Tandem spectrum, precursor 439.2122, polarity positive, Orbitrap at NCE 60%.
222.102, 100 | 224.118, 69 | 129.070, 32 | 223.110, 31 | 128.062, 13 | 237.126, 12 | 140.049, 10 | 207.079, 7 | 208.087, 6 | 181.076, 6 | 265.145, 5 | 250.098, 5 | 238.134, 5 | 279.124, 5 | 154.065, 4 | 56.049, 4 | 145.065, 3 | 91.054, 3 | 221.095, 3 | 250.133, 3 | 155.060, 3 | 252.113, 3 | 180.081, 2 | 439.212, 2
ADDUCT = [M+H]+
FORMULA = C27H26N4O2
SMILES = Cc1nn(C)c2nc(-c3ccccc3)cc(C(=O)N3CCOC4(CCc5ccccc54)C3)c12
